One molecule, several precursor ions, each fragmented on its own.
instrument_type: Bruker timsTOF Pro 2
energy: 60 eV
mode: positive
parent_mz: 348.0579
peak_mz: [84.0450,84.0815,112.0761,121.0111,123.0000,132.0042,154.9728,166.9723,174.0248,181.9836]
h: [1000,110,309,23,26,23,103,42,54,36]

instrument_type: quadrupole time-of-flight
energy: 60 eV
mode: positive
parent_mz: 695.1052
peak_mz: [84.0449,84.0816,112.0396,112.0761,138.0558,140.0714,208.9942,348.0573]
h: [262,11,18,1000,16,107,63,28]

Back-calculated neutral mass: 347.0506 from 348.0579 as [M+H]+, 347.0490 from 695.1052 as [2M+H]+.
Q: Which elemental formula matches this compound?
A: C16H14ClN3O2S
Q: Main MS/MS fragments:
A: from the [M+H]+ precursor, 174.0248 C9H6N2S+, 166.9723 C8H4ClS+, 112.0761 C6H10NO+, 84.0815 C5H10N+, 84.0450 C4H6NO+
Q: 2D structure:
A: CCN1CC(c2nc(-c3sc4ccccc4c3Cl)no2)CC1=O
